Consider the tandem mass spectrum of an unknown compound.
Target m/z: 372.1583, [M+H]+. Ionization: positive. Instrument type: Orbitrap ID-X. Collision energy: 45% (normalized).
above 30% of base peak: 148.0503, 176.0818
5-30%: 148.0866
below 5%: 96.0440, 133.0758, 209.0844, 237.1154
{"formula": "C19H22ClN5O", "smiles": "O=c1n(CCCN2CCN(c3cccc(Cl)c3)CC2)nc2ccccn12", "name": "trazodone"}
